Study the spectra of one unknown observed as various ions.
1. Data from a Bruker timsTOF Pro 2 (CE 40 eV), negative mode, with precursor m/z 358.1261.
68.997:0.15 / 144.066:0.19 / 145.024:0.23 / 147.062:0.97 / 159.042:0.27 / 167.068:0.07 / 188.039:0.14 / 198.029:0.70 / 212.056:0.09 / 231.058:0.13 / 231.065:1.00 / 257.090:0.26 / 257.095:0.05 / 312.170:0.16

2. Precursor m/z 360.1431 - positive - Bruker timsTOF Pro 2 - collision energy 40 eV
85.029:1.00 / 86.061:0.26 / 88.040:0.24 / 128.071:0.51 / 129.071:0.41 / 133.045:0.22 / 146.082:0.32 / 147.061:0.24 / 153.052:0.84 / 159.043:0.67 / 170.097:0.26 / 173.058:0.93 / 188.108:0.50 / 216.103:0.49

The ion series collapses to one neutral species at 359.1334 from 358.1261 as [M-H]-, 359.1358 from 360.1431 as [M+H]+.
Question: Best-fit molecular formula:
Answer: C17H20F3NO4
Question: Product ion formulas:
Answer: from the [M+H]+ precursor, 173.058 C9H8F3+; 159.043 C8H6F3+; 146.082 C6H12NO3+; 128.071 C6H10NO2+; 85.029 C4H5O2+
Question: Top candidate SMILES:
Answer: CC(CC(=O)N1CCOC(CC(=O)O)C1)c1ccccc1C(F)(F)F
